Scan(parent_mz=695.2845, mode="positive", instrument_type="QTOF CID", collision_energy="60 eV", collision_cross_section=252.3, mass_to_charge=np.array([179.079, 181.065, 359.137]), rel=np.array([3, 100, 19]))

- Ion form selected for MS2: [2M+Na]+
- Elemental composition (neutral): C20H20N2O3
- Assign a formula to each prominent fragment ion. 359.137 C20H20N2NaO3+; 181.065 C13H9O+
- Double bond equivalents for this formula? 12
- Structure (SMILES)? O=C(CCN1CCCC1=O)NC1c2ccccc2Oc2ccccc21
